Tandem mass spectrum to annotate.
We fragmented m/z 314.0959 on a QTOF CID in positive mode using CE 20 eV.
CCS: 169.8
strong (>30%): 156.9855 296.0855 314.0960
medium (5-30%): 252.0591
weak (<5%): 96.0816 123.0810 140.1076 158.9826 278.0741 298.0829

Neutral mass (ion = [M+H]+): 314.0959 - 1.0073 = 313.0886 Da.
52 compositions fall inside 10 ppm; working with C15H17ClFNO3 (+1.7 ppm; RDBE 7).
Subformula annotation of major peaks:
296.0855 C15H16ClFNO2+, loss of water (H2O)
252.0591 C13H12ClFNO+, loss of C2H6O2
156.9855 C7H3ClFO+, loss of C8H15NO2
123.0810 C8H11O+, loss of C7H7ClFNO2
Rough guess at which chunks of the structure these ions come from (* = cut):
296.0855 *C(=O)CC1CCCN(C(=O)c2cc(F)cc(Cl)c2)CC1
252.0591 *C1CCCN(C(=O)c2cc(F)cc(Cl)c2)CC1
156.9855 *C(=O)c1cc(F)cc(Cl)c1
Note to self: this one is O=C(O)CC1CCCN(C(=O)c2cc(F)cc(Cl)c2)CC1, C15H17ClFNO3.
